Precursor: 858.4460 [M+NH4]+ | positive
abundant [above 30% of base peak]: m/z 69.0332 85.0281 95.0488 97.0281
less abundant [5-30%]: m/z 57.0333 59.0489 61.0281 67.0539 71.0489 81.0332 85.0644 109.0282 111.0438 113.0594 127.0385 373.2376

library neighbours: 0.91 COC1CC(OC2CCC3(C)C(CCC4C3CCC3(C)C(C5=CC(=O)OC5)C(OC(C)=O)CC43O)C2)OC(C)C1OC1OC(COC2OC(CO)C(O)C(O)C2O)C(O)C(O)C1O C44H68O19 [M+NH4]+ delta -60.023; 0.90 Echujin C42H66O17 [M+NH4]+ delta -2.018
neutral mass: 840.4144
formula: C42H64O17
precursor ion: C42H68NO17+
rdbe: 11
class: Organooxygen compounds / Carbohydrates and carbohydrate conjugates
np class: Terpenoids / Steroids
smiles: COC1CC(OC2CCC3(C)C(CCC45CCC(C6=CC(=O)OC6)C(C)(CCC43)C5=O)C2)OC(C)C1OC1OC(COC2OC(CO)C(O)C(O)C2O)C(O)C(O)C1O
instrument: Orbitrap ID-X
collision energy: 60% (normalized)
